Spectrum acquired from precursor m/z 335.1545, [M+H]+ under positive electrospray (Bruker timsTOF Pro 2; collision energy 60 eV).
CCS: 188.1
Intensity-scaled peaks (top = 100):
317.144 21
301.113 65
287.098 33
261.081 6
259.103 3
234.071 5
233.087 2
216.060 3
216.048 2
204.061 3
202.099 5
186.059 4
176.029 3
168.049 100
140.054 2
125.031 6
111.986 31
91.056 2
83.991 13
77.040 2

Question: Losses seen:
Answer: H2O (water) to 317.144
Question: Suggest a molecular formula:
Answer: C16H22N4O2S
Question: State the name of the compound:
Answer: 2-tert-butyl-N-[5-(oxan-4-yl)-1H-pyrazol-3-yl]-1,3-thiazole-4-carboxamide
Question: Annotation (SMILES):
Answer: CC(C)(C)c1nc(C(=O)Nc2cc(C3CCOCC3)[nH]n2)cs1
